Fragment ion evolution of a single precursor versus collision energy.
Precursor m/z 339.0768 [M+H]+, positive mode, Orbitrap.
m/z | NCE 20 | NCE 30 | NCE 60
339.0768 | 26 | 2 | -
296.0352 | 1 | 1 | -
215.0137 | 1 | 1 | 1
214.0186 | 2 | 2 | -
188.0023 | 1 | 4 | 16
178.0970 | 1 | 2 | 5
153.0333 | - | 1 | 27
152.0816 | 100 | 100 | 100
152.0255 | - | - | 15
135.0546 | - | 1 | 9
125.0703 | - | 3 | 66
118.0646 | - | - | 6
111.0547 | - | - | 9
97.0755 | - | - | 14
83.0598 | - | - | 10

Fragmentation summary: 188.0023 C8H8Cl2N+, 152.0816 C7H10N3O+, 152.0255 C8H7ClN+. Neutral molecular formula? C15H16Cl2N4O. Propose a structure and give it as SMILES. O=c1c(N2CCN(c3cccc(Cl)c3Cl)CC2)nccn1C.
